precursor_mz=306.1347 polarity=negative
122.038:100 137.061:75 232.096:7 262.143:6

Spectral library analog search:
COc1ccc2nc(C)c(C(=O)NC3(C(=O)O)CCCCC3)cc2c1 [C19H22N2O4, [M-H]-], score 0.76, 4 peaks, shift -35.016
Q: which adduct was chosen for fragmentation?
[M-H]-
Neutral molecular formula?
C16H21NO5
Major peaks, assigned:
262.143 C15H20NO3-, 137.061 C8H9O2-, 122.038 C7H6O2-
What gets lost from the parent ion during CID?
CO2 (carbon dioxide) to 262.143
Please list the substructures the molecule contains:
carboxylic acid; amide; methoxy; benzene ring
Annotated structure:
COc1cc(OC)cc(C(=O)NC2(C(=O)O)CCCCC2)c1
Instrument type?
Bruker timsTOF Pro 2
Collision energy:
40 eV
Collision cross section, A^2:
179.9
